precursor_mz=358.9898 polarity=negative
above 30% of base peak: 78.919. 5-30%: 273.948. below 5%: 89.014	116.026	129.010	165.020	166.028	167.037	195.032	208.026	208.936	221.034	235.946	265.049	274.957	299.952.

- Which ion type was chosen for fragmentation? [M-H]-
- Which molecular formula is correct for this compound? C13H9BrN6O2
- Output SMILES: Cn1cc(-c2noc(-c3cc(Br)cc4[nH]c(=O)[nH]c34)n2)cn1
- Which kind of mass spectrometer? Bruker timsTOF Pro 2
- CE: 60 eV
- Collision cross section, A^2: 176.2
